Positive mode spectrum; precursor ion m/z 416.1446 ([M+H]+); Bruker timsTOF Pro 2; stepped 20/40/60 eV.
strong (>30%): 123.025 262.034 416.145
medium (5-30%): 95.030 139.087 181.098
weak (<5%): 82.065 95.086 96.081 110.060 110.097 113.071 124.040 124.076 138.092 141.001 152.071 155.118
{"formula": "C21H22FN3O3S", "smiles": "C1CN(C(=O)c2sc(NC(=O)c3cccc(F)c3)cc2C)CCC12CNC(=O)C2"}
